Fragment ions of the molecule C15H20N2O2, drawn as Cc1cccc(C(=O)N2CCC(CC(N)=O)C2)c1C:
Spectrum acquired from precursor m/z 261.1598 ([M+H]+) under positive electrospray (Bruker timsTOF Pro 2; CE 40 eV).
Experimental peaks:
strong (>30%): 105.0703 [C8H9+] 133.0652 [C9H9O+]
medium (5-30%): 77.0390 [C6H5+] 79.0547 [C6H7+] 103.0546 [C8H7+]
CCS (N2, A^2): 160.3
